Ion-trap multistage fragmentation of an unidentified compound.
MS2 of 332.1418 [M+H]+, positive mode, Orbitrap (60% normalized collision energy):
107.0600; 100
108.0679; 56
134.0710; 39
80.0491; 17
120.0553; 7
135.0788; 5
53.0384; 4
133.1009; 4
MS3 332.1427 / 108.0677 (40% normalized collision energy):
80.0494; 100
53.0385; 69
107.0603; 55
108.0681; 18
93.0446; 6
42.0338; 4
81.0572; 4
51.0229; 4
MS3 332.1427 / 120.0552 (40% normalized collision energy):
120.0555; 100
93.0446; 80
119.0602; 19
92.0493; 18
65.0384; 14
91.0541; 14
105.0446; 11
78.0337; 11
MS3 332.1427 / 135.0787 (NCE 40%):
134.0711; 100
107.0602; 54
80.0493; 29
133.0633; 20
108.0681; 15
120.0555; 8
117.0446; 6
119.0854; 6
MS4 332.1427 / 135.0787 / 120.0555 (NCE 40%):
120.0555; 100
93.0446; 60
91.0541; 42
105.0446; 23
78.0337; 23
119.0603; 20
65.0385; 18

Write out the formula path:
C17H22N3O2S+, minus C11H14NO2S gives C6H8N2+
C17H22N3O2S+, minus C11H16O2S gives C6H6N3+
C17H22N3O2S+, minus C10H13O2S gives C7H9N3+, minus CH3 gives C6H6N3+
{"formula": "C17H21N3O2S", "smiles": "Cc1cc(C)c(C)c(S(=O)(=O)N2CCc3ncncc3C2)c1C"}
